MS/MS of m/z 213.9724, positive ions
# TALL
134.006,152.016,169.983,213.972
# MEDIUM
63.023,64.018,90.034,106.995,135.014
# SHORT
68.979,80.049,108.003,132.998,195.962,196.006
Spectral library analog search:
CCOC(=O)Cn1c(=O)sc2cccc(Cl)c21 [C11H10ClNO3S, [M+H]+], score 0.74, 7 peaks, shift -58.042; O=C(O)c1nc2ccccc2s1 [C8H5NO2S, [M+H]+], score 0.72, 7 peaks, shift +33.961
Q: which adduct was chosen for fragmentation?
[M+H]+
Neutral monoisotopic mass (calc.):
212.9651
From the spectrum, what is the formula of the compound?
C8H4ClNO2S
Key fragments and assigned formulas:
169.983 C7H5ClNS+, 135.014 C7H5NS+, 134.006 C7H4NS+
Hydrogen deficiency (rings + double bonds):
7
Q: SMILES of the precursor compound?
O=C(O)c1cc2c(Cl)cncc2s1
MS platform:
Orbitrap ID-X, MSn scans merged into one pseudo-MS2
Collision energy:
stepped or merged NCE 20/40/45/60
